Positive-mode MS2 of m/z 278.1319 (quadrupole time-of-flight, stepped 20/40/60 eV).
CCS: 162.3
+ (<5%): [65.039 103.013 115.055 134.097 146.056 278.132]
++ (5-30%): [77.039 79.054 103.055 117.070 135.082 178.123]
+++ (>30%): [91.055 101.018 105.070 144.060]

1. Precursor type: [M+H]+
2. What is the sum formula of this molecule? C14H19N3OS
3. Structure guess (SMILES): Cc1nnc(CN(C)C(CCO)c2ccccc2)s1
4. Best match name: 3-{methyl[(5-methyl-1,3,4-thiadiazol-2-yl)methyl]amino}-3-phenylpropan-1-ol
